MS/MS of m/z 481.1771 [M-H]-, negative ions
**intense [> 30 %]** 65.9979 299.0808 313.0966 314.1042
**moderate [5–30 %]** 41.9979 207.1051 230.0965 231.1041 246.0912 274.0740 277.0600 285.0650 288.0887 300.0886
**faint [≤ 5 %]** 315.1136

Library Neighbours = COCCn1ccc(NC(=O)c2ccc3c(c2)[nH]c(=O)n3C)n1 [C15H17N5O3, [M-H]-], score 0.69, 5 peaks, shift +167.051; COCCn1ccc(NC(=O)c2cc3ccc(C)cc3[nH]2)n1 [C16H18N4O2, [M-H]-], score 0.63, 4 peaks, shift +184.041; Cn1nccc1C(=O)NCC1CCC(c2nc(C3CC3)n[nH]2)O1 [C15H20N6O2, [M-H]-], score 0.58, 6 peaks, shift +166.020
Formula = C29H26N2O5
Precursor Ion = C29H25N2O5-
Smiles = Cc1noc(-c2ccc(-c3ccc(C4(C(=O)O)CC4)cc3)cc2)c1NC(=O)OC(C)c1ccccc1
Instrument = Orbitrap ID-X
Collision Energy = 60% (normalized)
